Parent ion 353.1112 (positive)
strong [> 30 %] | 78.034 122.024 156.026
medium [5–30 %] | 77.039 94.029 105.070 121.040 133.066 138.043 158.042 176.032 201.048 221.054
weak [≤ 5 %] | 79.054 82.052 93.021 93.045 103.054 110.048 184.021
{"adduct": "[M+H]+", "neutral_mass": "352.1035", "candidate_formulas": "C9H18Cl2N10O (-0.8 ppm), C17H15F3N2O3 (+1.3 ppm), C9H22F2N4O4S2 (-3.2 ppm), C17H21ClN2O2S (+7.7 ppm); 105 CHNOPSFCl formulas within 10 ppm", "formula": "C17H15F3N2O3", "fragments": "221.054 C8H8F3N2O2+; 122.024 C6H4NO2+; 121.040 C6H5N2O+; 105.070 C8H9+; 78.034 C5H4N+", "rdbe": "10", "smiles": "O=C(NC1CCOc2ccccc21)c1ccc(OCC(F)(F)F)nc1", "instrument": "Bruker timsTOF Pro 2", "collision_energy": "60 eV", "ccs": "186.9"}
